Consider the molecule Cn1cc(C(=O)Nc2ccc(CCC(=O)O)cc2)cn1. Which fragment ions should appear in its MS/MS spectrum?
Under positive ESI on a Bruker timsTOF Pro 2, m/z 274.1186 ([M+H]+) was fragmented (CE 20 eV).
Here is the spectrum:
83.0602, 2 C4H7N2+; 109.0399, 45 C5H5N2O+; 214.0979, 100 C12H12N3O+; 228.1134, 3 C13H14N3O+; 256.1079, 14 C14H14N3O2+; 274.1189, 31 C14H16N3O3+
